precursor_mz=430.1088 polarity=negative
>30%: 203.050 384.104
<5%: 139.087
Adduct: [M+HCOO]-
Formula: C16H20FN3O5S
Precursor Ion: C17H21FN3O7S-
Fragments: 384.104 C16H19FN3O5S-, 203.050 C7H11N2O3S-
Rdbe: 8
Smiles: COc1ccc(CNC(=O)N2CC3(C2)C(C(N)=O)CCS3(=O)=O)c(F)c1
Instrument: Bruker timsTOF Pro 2
Collision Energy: 20 eV
Ccs: 195.9
